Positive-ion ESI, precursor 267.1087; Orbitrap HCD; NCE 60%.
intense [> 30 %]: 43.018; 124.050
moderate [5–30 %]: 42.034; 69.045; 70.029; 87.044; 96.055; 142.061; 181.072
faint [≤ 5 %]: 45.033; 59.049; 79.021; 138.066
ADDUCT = [M+H]+
FORMULA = C11H14N4O4
PRECURSOR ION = C11H15N4O4+
CLASS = Purines and purine derivatives
SMILES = c1(=O)c2c(ncn2CC2OCCO2)n(C)c(=O)n1C
NAME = Doxofylline
